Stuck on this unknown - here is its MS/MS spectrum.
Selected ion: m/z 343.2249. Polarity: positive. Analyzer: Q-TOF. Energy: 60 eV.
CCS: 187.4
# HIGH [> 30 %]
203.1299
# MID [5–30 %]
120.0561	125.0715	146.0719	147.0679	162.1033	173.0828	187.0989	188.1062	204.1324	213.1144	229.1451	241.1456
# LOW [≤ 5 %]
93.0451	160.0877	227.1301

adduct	[M+H]+
formula	C18H26N6O
smiles	CC(C)(C)c1cc2c(N3CCC(N4CCNC4=O)CC3)nccn2n1
name	1-(1-{2-tert-butylpyrazolo[1,5-a]pyrazin-4-yl}piperidin-4-yl)imidazolidin-2-one
